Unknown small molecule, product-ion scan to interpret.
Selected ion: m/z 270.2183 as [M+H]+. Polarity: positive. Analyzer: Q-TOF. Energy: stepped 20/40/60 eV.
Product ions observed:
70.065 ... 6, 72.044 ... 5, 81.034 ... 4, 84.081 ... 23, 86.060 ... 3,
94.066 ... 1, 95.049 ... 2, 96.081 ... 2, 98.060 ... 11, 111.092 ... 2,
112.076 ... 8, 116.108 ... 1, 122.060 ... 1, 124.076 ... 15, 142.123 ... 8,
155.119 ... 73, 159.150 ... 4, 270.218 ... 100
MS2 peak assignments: 155.119 C8H15N2O+, 124.076 C7H10NO+, 112.076 C6H10NO+, 98.060 C5H8NO+, 84.081 C5H10N+
Proposed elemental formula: C14H27N3O2
Functional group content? amide, secondary amine, tertiary amine, morpholine
Which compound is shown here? N-[2-(2,2-dimethylmorpholin-4-yl)ethyl]-3-(methylamino)cyclobutane-1-carboxamide
Inferred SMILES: CNC1CC(C(=O)NCCN2CCOC(C)(C)C2)C1
